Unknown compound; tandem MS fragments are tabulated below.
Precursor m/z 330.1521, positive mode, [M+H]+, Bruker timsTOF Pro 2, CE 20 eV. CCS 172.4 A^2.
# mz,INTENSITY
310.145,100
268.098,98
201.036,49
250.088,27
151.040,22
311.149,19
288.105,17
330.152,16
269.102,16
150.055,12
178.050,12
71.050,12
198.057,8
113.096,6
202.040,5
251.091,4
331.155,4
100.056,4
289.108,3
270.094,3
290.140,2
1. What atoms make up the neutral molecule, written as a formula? C16H21F2NO4
2. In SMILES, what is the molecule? COc1cccc(C(=O)NC2CC(OC(C)C)C2)c1OC(F)F
